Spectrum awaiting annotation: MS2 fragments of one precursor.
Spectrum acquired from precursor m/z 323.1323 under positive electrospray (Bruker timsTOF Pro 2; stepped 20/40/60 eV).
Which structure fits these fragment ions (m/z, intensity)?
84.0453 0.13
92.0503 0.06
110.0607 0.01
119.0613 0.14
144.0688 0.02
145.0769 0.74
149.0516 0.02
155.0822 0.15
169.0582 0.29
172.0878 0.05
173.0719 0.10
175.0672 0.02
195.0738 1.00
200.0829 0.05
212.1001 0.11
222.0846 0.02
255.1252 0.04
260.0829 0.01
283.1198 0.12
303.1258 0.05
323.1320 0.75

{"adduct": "[M+H]+", "formula": "C15H16F2N4O2", "rdbe": "9", "groups": "amide, lactam, benzene ring, imidazole", "smiles": "CC(NC(=O)C1CCC(=O)N1)c1nc2ccccc2n1C(F)F"}
